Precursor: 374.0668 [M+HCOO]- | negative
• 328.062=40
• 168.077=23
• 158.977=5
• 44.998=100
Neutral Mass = 329.0698
Candidate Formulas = C12H15N3O6S (+1.3 ppm), C14H17Cl2N3O2 (-3.6 ppm), C17H12FNO5 (-4.1 ppm), C11H10F3N7S (+4.7 ppm); 44 CHNOPSFCl formulas within 5 ppm
Formula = C14H17Cl2N3O2
Precursor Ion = C15H18Cl2N3O4-
Rdbe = 7
Smiles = CC(Cc1ccc(Cl)cc1Cl)NC(=O)N1CCNC(=O)C1
Instrument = Orbitrap ID-X
Collision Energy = NCE 15
